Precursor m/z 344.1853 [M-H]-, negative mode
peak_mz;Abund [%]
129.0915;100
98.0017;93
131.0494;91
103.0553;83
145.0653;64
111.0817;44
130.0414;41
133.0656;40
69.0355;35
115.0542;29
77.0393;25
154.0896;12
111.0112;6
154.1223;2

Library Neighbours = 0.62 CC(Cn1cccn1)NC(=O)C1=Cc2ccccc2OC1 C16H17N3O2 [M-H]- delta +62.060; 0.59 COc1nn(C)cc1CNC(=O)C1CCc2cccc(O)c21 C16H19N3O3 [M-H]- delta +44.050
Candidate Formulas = C21H28FNS (-0.2 ppm), C20H27NO4 (-4.1 ppm), C12H28FN3O7 (+4.2 ppm), C18H32ClNOS (+9.5 ppm); 33 CHNOPSFCl formulas within 10 ppm
Formula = C20H27NO4
Fragments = 131.0494 C9H7O-, 129.0915 C7H13O2-, 103.0553 C8H7-
Groups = carboxylic acid, amide, benzene ring, morpholine
Smiles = CC(C)CC(CC(=O)O)C(=O)N1CCOC2(CCc3ccccc32)C1
Name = 3-({2,3-dihydrospiro[indene-1,2'-morpholin]-4'-yl}carbonyl)-5-methylhexanoic acid
Instrument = Bruker timsTOF Pro 2
Collision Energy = 60 eV
Ccs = 186.7
